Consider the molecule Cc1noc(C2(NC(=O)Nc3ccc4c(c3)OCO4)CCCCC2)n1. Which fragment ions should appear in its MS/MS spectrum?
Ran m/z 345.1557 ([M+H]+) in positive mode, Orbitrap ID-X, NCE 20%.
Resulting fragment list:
98.0961 100% [C6H12N+] / 138.0548 19% [C7H8NO2+] / 165.1023 4% [C9H13N2O+] / 182.1289 19% [C9H16N3O+]
